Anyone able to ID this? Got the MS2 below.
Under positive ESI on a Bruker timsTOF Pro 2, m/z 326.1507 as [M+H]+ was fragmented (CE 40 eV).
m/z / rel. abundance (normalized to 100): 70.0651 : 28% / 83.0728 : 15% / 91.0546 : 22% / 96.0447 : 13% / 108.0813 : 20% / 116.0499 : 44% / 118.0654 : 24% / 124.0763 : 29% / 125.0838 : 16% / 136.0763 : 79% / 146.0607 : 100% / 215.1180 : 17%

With [M+H]+ as the ion type, we get M = 326.1507 - 1.0073 = 325.1434.
Mass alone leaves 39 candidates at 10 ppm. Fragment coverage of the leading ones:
C11H19N9OS +0.3 ppm, 100%
C15H20FN3O4 -1.1 ppm, 100%
C18H19N3O3 +2.4 ppm, 100%
Rather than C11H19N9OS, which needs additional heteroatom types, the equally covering C18H19N3O3 is selected (+2.4 ppm, RDBE 11).
My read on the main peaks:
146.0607 C9H8NO+, loss of C9H12N2O2
136.0763 C8H10NO+, loss of C10H10N2O2
124.0763 C7H10NO+, loss of C11H10N2O2
118.0654 C8H8N+, loss of C10H12N2O3
116.0499 C8H6N+, loss of C10H14N2O3
91.0546 C7H7+, loss of C11H13N3O3; benzyl/tropylium
70.0651 C4H8N+, loss of C14H12N2O3; pyrrolinium (proline/pyrrolidine immonium)
Hit: 2-(4-{2-[2-(3-methyl-1,2-oxazol-5-yl)pyrrolidin-1-yl]-2-oxoethoxy}phenyl)acetonitrile, C18H19N3O3, Cc1cc(C2CCCN2C(=O)COc2ccc(CC#N)cc2)on1
